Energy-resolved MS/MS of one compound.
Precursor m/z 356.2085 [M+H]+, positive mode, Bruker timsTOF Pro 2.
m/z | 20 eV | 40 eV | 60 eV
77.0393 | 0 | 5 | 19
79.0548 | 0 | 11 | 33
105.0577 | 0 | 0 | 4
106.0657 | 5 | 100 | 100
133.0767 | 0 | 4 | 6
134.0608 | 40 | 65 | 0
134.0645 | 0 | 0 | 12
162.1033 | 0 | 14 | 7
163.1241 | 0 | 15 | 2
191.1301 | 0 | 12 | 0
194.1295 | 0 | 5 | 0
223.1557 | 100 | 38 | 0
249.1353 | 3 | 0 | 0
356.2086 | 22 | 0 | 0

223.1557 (C11H19N4O+) is most intense at low collision energy but is overtaken by 106.0657 (C7H8N+) at high collision energy.
fragments: 223.1557 C11H19N4O+, 191.1301 C10H15N4+, 163.1241 C10H15N2+, 162.1033 C9H12N3+, 134.0608 C8H8NO+, 106.0657 C7H8N+, 79.0548 C6H7+, 77.0393 C6H5+
formula: C19H25N5O2
smiles: COCc1n[nH]c(C2CN(C(=O)c3cc[nH]c3C3CC3)CC2C2CC2)n1
